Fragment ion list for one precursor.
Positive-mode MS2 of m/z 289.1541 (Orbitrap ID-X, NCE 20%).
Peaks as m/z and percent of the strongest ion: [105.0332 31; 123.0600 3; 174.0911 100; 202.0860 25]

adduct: [M+H]+
precursor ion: C16H21N2O3+
diagnostic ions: 105.0332 = benzoyl
formula: C16H20N2O3
smiles: O=C(C1CCCN1C(=O)c1ccccc1)N1CCOCC1
